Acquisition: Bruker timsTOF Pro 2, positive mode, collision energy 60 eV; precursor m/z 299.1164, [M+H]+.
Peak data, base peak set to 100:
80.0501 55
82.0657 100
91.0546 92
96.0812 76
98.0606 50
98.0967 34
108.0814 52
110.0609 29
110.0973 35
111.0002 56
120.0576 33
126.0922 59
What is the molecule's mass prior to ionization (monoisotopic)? 298.1084. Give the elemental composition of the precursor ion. C14H20ClN2O3+. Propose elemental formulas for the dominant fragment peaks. 96.0812 C6H10N+; 91.0546 C7H7+; 82.0657 C5H8N+. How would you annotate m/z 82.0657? C5H8N+. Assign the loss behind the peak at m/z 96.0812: C8H10ClNO3. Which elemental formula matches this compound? C14H19ClN2O3. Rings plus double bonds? 6. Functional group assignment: amide, alcohol, tertiary amine, benzene ring, piperidine, aryl chloride. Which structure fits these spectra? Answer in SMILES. NC(=O)C1(O)CCCN(CCOc2cccc(Cl)c2)C1. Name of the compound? 1-[2-(3-chlorophenoxy)ethyl]-3-hydroxypiperidine-3-carboxamide.
